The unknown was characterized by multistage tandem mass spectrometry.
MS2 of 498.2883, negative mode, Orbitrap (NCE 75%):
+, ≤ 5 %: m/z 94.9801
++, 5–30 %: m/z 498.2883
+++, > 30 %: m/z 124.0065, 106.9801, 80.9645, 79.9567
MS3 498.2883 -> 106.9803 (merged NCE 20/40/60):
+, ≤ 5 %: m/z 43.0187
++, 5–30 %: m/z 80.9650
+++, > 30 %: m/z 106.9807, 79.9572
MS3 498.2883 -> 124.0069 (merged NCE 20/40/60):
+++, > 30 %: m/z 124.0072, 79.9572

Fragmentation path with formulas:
C26H44NO6S- -(C24H41NO3)-> C2H3O3S-
C26H44NO6S- -(C24H38O3)-> C2H6NO3S-
ADDUCT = [M-H]-
FORMULA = C26H45NO6S
SMILES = C(CC(=O)NCCS(=O)(=O)O)C(C)C1CCC2C3C(O)CC4CC(O)CCC4(C)C3CCC12C
MAIN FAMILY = Hominidae
